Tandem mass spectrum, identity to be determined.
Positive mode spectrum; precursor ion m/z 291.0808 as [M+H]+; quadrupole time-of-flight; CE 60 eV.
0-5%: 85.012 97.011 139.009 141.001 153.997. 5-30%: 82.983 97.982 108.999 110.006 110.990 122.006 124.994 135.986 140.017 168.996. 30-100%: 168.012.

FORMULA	C14H14N2O3S
SMILES	CCN(C(=O)c1ccc(C(=O)OC)s1)c1ccncc1
